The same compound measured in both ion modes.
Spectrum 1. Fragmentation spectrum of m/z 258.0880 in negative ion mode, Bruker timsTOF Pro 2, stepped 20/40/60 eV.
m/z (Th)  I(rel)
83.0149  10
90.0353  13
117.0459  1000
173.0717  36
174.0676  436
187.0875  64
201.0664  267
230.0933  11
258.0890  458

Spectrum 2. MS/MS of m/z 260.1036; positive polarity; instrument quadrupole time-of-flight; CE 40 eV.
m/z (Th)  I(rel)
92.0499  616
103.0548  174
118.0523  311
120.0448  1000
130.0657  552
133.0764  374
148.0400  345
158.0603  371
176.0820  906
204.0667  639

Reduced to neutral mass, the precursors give 259.0953 from 258.0880 as [M-H]-; 259.0963 from 260.1036 as [M+H]+.
Neutral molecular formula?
C13H13N3O3
What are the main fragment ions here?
from the [M-H]- precursor, 174.0676 C9H8N3O-; 117.0459 C7H5N2-
Annotation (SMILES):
Cc1nnc(-c2cccc(NC(=O)C3(O)CC3)c2)o1
